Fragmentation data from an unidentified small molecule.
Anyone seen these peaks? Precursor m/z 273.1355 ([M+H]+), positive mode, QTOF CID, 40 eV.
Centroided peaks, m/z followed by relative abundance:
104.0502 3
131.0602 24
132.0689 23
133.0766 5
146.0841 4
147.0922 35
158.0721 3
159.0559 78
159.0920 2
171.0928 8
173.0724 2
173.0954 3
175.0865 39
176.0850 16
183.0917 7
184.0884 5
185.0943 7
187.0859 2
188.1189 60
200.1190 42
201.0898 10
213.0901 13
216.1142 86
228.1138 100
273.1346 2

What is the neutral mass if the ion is [M+H]+? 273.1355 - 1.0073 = 272.1282 Da.
Even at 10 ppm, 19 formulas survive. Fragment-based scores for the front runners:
C11H17FN4O3 -0.9 ppm, 62%
C12H21N2O3P -2.8 ppm, 72%
C14H16N4O2 +3.3 ppm, 100%
C13H21ClN2O2 -3.4 ppm, 57%
Top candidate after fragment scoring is C14H16N4O2 at +3.3 ppm with RDBE 9.
Explained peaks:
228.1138 C13H14N3O+, loss of formamide (or NH3 + CO) (CH3NO)
216.1142 C12H14N3O+, loss of C2H3NO
200.1190 C12H14N3+, loss of C2H3NO2
188.1189 C11H14N3+, loss of C3H3NO2
184.0884 C11H10N3+, loss of C3H7NO2
159.0559 C9H7N2O+, loss of C5H10N2O
133.0766 C8H9N2+, loss of C6H8N2O2
132.0689 C8H8N2+, loss of C6H9N2O2
131.0602 C8H7N2+, loss of C6H10N2O2
Fragment-to-structure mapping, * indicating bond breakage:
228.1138 *CCC(*)(C)NC(=O)c1ccn2cc(C)nc2c1
216.1142 *CC(*)(C)NC(=O)c1ccn2cc(C)nc2c1
159.0559 *C(=O)c1ccn2cc(C)nc2c1
133.0766 *c1ccn2cc(C)nc2c1
Formula C14H16N4O2 - structure Cc1cn2ccc(C(=O)NC3(C)CCNC3=O)cc2n1.
